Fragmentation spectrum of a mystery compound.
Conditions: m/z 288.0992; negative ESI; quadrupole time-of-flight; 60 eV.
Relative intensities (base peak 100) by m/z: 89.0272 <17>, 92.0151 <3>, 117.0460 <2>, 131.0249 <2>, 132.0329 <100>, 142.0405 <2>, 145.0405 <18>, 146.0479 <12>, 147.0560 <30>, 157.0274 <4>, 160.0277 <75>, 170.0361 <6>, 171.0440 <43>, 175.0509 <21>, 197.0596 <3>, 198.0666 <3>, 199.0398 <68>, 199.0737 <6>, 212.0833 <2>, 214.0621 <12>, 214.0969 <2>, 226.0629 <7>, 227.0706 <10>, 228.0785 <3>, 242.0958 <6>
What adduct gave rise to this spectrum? [M-H]-. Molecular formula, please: C14H15N3O4. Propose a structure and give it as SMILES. Cn1c(=O)[nH]c2ccc(C(=O)N3CCCC3C(=O)O)cc21.
